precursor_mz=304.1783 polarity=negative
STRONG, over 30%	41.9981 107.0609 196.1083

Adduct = [M-H]-
Candidate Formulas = C15H23N5O2 (+1.3 ppm), C12H24FN5O3 (-2.4 ppm), C13H28N3O3P (-4.1 ppm), C14H28ClN3O2 (-4.7 ppm); 6 CHNOPSFCl formulas within 5 ppm
Formula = C15H23N5O2
Fragments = 196.1083 C9H14N3O2-, 107.0609 C6H7N2-, 41.9981 CNO-
Rdbe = 7
Groups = amide; tertiary amine; urea; pyridine; piperidine
Smiles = CNC(=O)CN1CCC(NC(=O)Nc2ccnc(C)c2)CC1
Instrument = Orbitrap ID-X
Collision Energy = NCE 15
